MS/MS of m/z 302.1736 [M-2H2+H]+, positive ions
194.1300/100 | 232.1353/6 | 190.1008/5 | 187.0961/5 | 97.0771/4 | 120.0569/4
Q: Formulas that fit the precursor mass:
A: C14H23N7O (+4.0 ppm), C11H27N7OS (-7.1 ppm), C9H23F4N7 (+8.2 ppm); 13 CHNOPSFCl formulas within 10 ppm
Q: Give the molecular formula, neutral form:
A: C14H23N7O
Q: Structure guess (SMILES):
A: CCCn1nnnc1CN1CCCC1c1noc(C(C)C)n1
Q: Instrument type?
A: Bruker timsTOF Pro 2
Q: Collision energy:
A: 20 eV
